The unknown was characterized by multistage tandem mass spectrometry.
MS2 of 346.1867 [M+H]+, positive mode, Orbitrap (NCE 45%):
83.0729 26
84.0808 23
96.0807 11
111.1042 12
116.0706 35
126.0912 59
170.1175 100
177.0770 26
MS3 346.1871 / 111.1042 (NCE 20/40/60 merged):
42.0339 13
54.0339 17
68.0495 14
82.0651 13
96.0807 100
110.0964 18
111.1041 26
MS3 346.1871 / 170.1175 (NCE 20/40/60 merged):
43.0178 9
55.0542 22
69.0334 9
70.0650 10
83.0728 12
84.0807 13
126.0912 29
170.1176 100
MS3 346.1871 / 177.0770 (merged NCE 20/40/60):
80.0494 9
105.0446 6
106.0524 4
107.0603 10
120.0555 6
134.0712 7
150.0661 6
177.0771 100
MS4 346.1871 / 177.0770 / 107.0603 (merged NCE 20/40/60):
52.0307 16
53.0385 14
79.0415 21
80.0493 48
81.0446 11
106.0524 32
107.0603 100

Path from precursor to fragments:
C17H24N5O3+, minus C10H11N4O3 gives C7H13N+
C17H24N5O3+, minus C8H8N4O gives C9H16NO2+
C17H24N5O3+, minus C9H15NO2 gives C8H9N4O+, minus C2H2N2O gives C6H7N2+
FORMULA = C17H23N5O3
SMILES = Cn1cc(-c2cnc(OC3CCN(C4COCC4O)CC3)nc2)cn1
NAME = 4-(4-{[5-(1-methyl-1H-pyrazol-4-yl)pyrimidin-2-yl]oxy}piperidin-1-yl)oxolan-3-ol
